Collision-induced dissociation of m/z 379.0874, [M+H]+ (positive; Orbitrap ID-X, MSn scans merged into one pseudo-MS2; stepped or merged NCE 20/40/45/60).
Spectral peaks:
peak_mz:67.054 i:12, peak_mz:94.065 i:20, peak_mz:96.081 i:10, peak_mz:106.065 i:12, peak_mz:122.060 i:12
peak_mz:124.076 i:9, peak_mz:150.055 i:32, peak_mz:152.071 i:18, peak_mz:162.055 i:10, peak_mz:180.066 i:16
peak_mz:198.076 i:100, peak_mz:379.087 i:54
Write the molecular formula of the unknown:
C18H19ClN2O3S
What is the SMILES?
O=C(c1coc(C2CCOCC2)n1)N1CCCSc2ccc(Cl)cc21
